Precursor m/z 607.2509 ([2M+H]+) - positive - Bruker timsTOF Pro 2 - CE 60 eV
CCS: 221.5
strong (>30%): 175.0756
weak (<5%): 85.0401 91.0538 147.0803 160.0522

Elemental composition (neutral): C15H17N3O4
Which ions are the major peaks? 175.0756 C11H11O2+
Proposed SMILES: o1c(C(C)NC(=O)C2CNC(=O)N2)cc2cccc(OC)c12
Best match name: N-[1-(7-methoxy-1-benzofuran-2-yl)ethyl]-2-oxoimidazolidine-4-carboxamide
